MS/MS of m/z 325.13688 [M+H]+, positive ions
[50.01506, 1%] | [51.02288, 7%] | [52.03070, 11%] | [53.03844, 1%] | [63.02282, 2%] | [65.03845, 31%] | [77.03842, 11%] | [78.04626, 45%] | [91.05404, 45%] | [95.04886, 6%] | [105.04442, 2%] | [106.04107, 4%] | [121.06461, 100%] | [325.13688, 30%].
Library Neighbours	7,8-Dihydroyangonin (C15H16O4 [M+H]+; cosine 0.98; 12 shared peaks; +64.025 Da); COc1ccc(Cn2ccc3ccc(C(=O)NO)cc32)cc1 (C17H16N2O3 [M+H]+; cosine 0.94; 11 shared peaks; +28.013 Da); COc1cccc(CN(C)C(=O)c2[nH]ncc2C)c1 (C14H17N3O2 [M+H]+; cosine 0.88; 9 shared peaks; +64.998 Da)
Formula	C19H20N2OS
Fragments	121.06461 C8H9O+; 106.04107 C7H6O+; 95.04886 C6H7O+; 91.05404 C7H7+; 78.04626 C6H6+; 77.03842 C6H5+; 65.03845 C5H5+
Diagnostic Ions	91.05404 = benzyl/tropylium; 77.03842 = phenyl
Rdbe	11
Smiles	COc1ccccc1CSc1nc2c(cc1C#N)CCCCC2
Instrument	Orbitrap ID-X, MSn scans merged into one pseudo-MS2
Collision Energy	NCE 20/30/40/60 merged
